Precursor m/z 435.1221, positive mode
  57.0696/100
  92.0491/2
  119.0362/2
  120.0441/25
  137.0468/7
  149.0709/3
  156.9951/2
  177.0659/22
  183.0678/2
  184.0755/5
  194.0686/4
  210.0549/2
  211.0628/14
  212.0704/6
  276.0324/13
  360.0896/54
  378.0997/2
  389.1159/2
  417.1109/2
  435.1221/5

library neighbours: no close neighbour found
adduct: [M+H]+
formula: C20H22N2O7S
fragments: 360.0896 C18H18NO5S+; 276.0324 C13H10NO4S+; 194.0686 C9H10N2O3+; 177.0659 C9H9N2O2+; 149.0709 C8H9N2O+; 120.0441 C7H6NO+; 57.0696 C4H9+
class: Benzene and substituted derivatives / Benzoic acids and derivatives
smiles: CC(C)(C)C(=O)Oc1ccc(S(=O)(=O)Nc2ccccc2C(=O)NCC(=O)O)cc1
name: Sivelestat
instrument: Orbitrap ID-X
collision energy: stepped or merged NCE 15/20/60
